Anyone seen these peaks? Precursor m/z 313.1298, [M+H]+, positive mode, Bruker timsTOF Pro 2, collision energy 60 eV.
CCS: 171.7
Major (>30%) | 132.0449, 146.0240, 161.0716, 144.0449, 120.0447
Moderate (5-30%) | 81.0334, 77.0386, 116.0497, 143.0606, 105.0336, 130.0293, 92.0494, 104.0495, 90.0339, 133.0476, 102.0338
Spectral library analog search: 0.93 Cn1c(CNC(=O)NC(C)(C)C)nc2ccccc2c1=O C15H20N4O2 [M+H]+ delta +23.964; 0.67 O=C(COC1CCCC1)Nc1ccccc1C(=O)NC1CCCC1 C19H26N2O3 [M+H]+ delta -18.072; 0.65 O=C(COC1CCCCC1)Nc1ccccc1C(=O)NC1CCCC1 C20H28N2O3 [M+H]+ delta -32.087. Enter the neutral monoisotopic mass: 312.1222. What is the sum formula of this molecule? C16H16N4O3. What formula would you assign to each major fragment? 161.0716 C9H9N2O+; 144.0449 C9H6NO+; 143.0606 C9H7N2+; 130.0293 C8H4NO+; 81.0334 C5H5O+; 77.0386 C6H5+. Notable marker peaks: 77.0386 = phenyl. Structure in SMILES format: Cn1c(CNC(=O)NCc2ccco2)nc2ccccc2c1=O. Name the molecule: 3-[(furan-2-yl)methyl]-1-[(3-methyl-4-oxo-3,4-dihydroquinazolin-2-yl)methyl]urea.
